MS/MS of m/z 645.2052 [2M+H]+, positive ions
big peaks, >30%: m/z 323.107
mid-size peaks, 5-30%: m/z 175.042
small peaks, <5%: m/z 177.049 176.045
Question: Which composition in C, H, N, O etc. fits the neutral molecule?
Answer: C15H18N2O4S
Question: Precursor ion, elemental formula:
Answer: C30H37N4O8S2+
Question: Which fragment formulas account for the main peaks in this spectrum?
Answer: 175.042 C7H11O3S+
Question: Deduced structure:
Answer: CS(=O)(=O)CC1(CC(=O)N2CC(=O)Nc3ccccc32)CC1
Question: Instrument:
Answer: Bruker timsTOF Pro 2
Question: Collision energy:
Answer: 20 eV
Question: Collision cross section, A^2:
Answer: 232.6
